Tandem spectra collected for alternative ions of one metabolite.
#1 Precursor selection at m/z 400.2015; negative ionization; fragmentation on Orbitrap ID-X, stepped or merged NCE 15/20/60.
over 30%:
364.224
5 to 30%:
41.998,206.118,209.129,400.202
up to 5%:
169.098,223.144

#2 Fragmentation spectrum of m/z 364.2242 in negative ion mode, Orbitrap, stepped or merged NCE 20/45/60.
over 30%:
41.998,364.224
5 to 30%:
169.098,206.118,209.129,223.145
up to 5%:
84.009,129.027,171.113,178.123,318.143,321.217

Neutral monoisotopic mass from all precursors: 365.2321 from 400.2015 as [M+Cl]-, 365.2315 from 364.2242 as [M-H]-.
Formula	C19H31N3O4
Fragments	from the [M-H]- precursor, 223.145 C12H19N2O2-; 209.129 C11H17N2O2-; 206.118 C12H16NO2-; 169.098 C8H13N2O2-; 41.998 CNO-
Smiles	CC1CC(C)(C)CC2(C1)NC(=O)N(CC(=O)NC(C)(CO)C1CC1)C2=O
